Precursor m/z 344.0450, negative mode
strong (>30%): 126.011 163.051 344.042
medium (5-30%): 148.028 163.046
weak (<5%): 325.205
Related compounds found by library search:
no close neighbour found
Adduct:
[M-H]-
What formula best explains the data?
C16H12ClN3O4
Main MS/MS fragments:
163.051 C8H7N2O2-, 126.011 C6H5ClN-
Groups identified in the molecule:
amide; benzene ring; aryl chloride
Identify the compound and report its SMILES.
Cn1c(=O)oc2cc(NC(=O)C(=O)Nc3cccc(Cl)c3)ccc21
Instrument:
Bruker timsTOF Pro 2
Collision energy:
20 eV
Collision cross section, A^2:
196.4
